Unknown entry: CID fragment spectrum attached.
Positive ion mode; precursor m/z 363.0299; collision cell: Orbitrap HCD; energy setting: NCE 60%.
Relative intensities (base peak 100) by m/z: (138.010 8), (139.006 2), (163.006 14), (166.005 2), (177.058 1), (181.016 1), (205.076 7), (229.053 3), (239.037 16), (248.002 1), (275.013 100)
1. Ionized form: [M+H]+
2. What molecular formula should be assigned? C17H12Cl2N2O3
3. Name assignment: Lorazepam acetate
4. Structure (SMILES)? CC(=O)OC1N=C(c2ccccc2Cl)c2cc(Cl)ccc2NC1=O
